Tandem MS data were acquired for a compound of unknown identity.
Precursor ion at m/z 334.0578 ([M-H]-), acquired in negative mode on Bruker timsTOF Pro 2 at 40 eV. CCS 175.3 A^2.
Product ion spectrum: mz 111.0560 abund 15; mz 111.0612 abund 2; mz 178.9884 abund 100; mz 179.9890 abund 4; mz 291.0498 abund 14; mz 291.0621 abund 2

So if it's [M-H]-, the molecule itself is 334.0578 + 1.0073 = 335.0651 Da.
At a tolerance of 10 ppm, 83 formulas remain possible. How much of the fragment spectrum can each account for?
C13H13ClF3N3O2 +0.7 ppm, 100%
C12H13F3N3O3P +1.2 ppm, 100%
C11H12F3N5O2S -3.9 ppm, 100%
Fragment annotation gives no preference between C13H13ClF3N3O2 and C12H13F3N3O3P; C13H13ClF3N3O2 is the formula (+0.7 ppm, RDBE 7).
Reading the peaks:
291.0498 C12H11ClF3N2O-, loss of isocyanic acid (CHNO)
178.9884 C7H3ClF3-, loss of C6H9N3O2
111.0560 C5H7N2O-, loss of C8H5ClF3NO
Assign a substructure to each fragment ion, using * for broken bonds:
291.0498 *N1CCC(NC(=O)c2cc(Cl)cc(C(F)(F)F)c2)C1
178.9884 *c1cc(Cl)cc(C(F)(F)F)c1
111.0560 *C1CCN(C(N)=O)C1
These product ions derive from c1c(C(=O)NC2CCN(C(N)=O)C2)cc(Cl)cc1C(F)(F)F, molecular formula C13H13ClF3N3O2.
Note: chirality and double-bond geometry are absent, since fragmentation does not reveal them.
